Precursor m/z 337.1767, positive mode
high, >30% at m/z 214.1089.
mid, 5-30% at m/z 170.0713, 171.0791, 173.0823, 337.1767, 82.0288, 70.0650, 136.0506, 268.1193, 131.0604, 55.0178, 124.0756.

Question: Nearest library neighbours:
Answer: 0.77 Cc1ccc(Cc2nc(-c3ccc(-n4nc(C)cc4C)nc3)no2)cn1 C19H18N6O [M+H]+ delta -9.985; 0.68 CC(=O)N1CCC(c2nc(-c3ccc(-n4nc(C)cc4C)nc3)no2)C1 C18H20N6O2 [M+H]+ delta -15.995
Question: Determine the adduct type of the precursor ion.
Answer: [M+H]+
Question: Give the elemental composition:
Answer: C18H20N6O
Question: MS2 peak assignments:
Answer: 214.1089 C11H12N5+, 171.0791 C10H9N3+, 170.0713 C10H8N3+, 136.0506 C6H6N3O+, 70.0650 C4H8N+
Question: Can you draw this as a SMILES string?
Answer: Cc1cc(C)n(-c2ccc(-c3noc(C4CC45CCNC5)n3)cn2)n1
Question: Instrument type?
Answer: Orbitrap ID-X, MSn scans merged into one pseudo-MS2
Question: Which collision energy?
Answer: NCE 20/30/40/60 merged
